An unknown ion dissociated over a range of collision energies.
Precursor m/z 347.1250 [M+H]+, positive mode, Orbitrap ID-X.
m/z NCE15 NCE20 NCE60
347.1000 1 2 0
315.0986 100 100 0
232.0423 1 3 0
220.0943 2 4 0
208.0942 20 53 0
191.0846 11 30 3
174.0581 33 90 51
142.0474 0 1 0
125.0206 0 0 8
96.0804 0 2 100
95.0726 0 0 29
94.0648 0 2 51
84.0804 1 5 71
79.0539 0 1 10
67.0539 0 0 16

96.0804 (C6H10N+) becomes the base peak at high energy, while 315.0986 (C11H18F3N2O3S+) holds that role at low energy.
What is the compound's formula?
C12H21F3N2O4S
Annotated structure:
COC1(CNC(=O)CCC(F)(F)F)CCN(S(C)(=O)=O)CC1
